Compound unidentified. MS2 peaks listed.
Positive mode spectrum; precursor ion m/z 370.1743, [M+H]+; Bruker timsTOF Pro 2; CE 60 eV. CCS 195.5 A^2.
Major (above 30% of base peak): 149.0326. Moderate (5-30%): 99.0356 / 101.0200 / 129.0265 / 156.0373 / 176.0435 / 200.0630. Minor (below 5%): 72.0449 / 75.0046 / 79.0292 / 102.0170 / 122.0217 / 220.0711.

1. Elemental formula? C18H22F3N3O2
2. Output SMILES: CC(C)(C)c1ccc(OCCNC(=O)Cn2ccc(C(F)(F)F)n2)cc1
3. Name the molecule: N-[2-(4-tert-butylphenoxy)ethyl]-2-[3-(trifluoromethyl)-1H-pyrazol-1-yl]acetamide
